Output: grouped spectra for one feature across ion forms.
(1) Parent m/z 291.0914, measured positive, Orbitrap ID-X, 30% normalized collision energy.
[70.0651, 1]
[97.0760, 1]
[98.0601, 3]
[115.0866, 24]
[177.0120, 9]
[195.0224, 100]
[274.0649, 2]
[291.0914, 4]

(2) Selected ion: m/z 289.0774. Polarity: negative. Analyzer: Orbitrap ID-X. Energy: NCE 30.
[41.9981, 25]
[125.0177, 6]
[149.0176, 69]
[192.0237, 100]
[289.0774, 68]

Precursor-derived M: 290.0841 from 291.0914 as [M+H]+, 290.0847 from 289.0774 as [M-H]-.
- Composition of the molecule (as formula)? C13H14N4O2S
- Peak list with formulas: from the [M-H]- precursor, 192.0237 C8H6N3OS-; 149.0176 C7H5N2S-; 41.9981 CNO-
- In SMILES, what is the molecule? C1(C(N)=O)CCN(C(=O)c2cc(-c3cccs3)[nH]n2)C1
- Library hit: 1-[3-(thiophen-2-yl)-1H-pyrazole-5-carbonyl]pyrrolidine-3-carboxamide
